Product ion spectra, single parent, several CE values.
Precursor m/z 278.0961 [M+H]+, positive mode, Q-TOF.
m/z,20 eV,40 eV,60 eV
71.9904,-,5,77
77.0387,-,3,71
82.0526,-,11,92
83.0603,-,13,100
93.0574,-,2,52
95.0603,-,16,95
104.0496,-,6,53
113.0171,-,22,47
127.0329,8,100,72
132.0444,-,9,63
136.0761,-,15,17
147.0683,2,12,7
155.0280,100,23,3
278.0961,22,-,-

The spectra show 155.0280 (C6H7N2OS+) as the strongest signal at low energy, with 83.0603 (C4H7N2+) taking its place at high energy.
Question: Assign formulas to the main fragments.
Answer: 155.0280 C6H7N2OS+, 147.0683 C9H9NO+, 136.0761 C8H10NO+, 132.0444 C8H6NO+, 127.0329 C5H7N2S+, 113.0171 C4H5N2S+, 104.0496 C7H6N+, 93.0574 C6H7N+
Question: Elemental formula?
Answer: C13H15N3O2S
Question: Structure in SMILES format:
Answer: COc1ccc(NC(=O)CSc2nccn2C)cc1
